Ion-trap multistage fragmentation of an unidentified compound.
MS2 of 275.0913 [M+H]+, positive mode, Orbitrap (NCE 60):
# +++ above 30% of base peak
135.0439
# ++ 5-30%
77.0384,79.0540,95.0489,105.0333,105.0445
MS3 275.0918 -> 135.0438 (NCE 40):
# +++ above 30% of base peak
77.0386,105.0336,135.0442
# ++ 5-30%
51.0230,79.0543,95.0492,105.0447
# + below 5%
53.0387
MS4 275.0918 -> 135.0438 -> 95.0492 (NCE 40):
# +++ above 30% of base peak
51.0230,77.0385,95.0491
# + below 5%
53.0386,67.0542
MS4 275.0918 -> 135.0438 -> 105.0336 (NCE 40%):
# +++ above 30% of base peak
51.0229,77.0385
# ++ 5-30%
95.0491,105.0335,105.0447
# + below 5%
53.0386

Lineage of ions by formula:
C15H15O5+ -(C7H8O3)-> C8H7O2+ -(C2O)-> C6H7O+
C15H15O5+ -(C7H8O3)-> C8H7O2+ -(CH2O)-> C7H5O+
{"formula": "C15H14O5", "np_class": "Shikimates and Phenylpropanoids > Styrylpyrones > Kavalactones and derivatives", "name": "6-[2-(1,3-benzodioxol-5-yl)ethyl]-4-methoxypyran-2-one", "smiles": "COc1cc(CCc2ccc3c(c2)OCO3)oc(=O)c1", "reported_from": "Polygala sellowiana, Polygala sabulosa, Piper sanctum and 1 more"}
